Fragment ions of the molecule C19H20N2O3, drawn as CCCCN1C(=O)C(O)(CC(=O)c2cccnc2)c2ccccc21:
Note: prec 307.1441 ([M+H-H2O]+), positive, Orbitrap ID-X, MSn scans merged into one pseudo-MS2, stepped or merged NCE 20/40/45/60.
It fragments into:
mz,intensity
307.1466,100
251.0833,16
172.0393,73
116.0492,83
91.0540,25
89.0384,44
79.0542,5
77.0386,5
65.0386,6
